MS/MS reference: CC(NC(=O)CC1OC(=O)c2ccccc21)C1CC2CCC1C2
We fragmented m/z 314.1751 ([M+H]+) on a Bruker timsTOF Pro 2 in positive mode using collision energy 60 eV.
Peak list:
**abundant (above 30% of base peak)** 77.040 79.055 81.071 103.055 131.050 133.029
**less abundant (5-30%)** 105.034
**low abundance (below 5%)** 93.071 95.086 101.040 102.047 123.118 129.034 132.044
Ion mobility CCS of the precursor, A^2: 180.1
